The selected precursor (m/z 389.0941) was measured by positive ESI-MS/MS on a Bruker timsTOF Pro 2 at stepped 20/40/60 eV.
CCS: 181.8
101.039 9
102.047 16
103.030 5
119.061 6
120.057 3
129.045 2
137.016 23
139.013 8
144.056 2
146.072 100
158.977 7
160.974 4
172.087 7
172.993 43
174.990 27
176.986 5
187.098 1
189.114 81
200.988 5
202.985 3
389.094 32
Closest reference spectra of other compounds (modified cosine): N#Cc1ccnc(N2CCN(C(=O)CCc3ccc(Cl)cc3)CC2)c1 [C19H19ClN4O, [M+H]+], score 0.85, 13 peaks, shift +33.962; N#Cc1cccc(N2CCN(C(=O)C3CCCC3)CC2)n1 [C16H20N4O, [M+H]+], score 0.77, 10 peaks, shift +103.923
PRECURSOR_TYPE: [M+H]+
Formulas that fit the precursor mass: C19H18Cl2N4O (+2.7 ppm), C16H22FN2O2PS2 (+6.2 ppm), C25H15ClF2 (+9.8 ppm); 187 CHNOPSFCl formulas within 10 ppm
Formula: C19H18Cl2N4O
Q: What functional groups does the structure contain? amide, nitrile, benzene ring, pyridine, piperazine, aryl chloride
SMILES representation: N#Cc1ccnc(N2CCN(C(=O)CCc3cccc(Cl)c3Cl)CC2)c1
Identify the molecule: 2-{4-[3-(2,3-dichlorophenyl)propanoyl]piperazin-1-yl}pyridine-4-carbonitrile
